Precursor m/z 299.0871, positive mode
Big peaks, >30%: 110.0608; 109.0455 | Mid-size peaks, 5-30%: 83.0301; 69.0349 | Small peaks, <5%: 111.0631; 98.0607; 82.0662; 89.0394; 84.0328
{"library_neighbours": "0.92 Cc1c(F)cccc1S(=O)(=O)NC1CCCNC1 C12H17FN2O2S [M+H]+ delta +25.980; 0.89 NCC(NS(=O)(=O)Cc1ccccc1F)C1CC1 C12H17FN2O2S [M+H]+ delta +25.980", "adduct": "[M+H]+", "neutral_mass": "298.0787", "formula": "C13H15FN2O3S", "precursor_ion": "C13H16FN2O3S+", "smiles": "Cc1cc(S(=O)(=O)NCc2nc(C)c(C)o2)ccc1F", "name": "N-[(4,5-dimethyl-1,3-oxazol-2-yl)methyl]-4-fluoro-3-methylbenzene-1-sulfonamide", "instrument": "Bruker timsTOF Pro 2", "collision_energy": "60 eV"}
